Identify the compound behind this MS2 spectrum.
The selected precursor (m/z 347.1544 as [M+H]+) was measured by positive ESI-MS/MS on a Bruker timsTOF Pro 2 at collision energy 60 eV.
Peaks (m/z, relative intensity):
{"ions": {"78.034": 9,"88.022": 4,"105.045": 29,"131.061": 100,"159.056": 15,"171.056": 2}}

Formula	C17H22N4O2S
Smiles	CC(C)N(C)C(=O)C1CSCN1C(=O)Cc1cn2ccccc2n1
Name	3-(2-{imidazo[1,2-a]pyridin-2-yl}acetyl)-N-methyl-N-(propan-2-yl)-1,3-thiazolidine-4-carboxamide
